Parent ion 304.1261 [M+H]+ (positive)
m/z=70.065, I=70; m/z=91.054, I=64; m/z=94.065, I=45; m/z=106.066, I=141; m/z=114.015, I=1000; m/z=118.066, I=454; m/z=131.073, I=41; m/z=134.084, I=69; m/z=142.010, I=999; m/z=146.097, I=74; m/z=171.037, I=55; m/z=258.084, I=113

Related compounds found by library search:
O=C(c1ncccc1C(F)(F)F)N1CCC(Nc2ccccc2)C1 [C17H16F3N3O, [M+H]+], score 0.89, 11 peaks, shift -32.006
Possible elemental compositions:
C16H15F2N3O (+1.7 ppm), C9H12F3N9 (+6.8 ppm), C9H21NO10 (+7.5 ppm); 33 CHNOPSFCl formulas within 10 ppm
Chemical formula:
C16H15F2N3O
Contained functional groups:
amide, aniline nitrogen, benzene ring, pyridine, pyrrolidine, aryl fluoride
Proposed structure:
c1nc(C(=O)N2CCC(Nc3ccccc3)C2)c(F)cc1F
Instrument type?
Bruker timsTOF Pro 2
CE:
40 eV
Collision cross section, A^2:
166.8
